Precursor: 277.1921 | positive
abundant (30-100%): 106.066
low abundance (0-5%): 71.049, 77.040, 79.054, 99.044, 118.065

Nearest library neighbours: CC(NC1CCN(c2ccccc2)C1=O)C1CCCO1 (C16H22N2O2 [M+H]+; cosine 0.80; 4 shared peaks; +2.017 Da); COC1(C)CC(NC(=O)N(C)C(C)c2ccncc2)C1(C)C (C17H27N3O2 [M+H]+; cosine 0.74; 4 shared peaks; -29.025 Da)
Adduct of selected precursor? [M+H]+
Which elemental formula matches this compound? C16H24N2O2
Assigned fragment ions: 106.066 C7H8N+, 99.044 C5H7O2+
Top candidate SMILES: CCN(CC)Cc1ccc(NC(=O)C2CCOC2)cc1
Instrument: Bruker timsTOF Pro 2
Energy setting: 40 eV
Collision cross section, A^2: 174.0
